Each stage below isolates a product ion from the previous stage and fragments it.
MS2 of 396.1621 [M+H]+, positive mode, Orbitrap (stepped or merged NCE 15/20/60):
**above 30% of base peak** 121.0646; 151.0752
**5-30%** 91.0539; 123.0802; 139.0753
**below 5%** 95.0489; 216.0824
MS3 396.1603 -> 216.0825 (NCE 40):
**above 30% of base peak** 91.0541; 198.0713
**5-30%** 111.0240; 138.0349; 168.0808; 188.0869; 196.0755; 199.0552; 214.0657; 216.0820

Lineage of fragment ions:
C23H23FNO4+ -(C10H12O3)-> C13H11FNO+
{"formula": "C23H22FNO4", "class": "Diphenylethers", "smiles": "COc1ccc(OC)c(CN(C(C)=O)c2cc(F)ccc2Oc2ccccc2)c1"}
